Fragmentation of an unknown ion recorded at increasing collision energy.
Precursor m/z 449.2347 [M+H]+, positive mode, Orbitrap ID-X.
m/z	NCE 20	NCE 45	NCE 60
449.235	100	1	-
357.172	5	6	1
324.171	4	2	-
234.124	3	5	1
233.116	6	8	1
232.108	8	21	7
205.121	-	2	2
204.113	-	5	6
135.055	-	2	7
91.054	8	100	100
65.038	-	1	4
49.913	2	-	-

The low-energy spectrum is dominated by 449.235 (C26H30FN4O2+), the high-energy spectrum by 91.054 (C7H7+).
{"formula": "C26H29FN4O2", "smiles": "c12c(nc(C(C)C)n(CC(=O)NCc3ccc(F)cc3)c1=O)CN(Cc1ccccc1)CC2"}
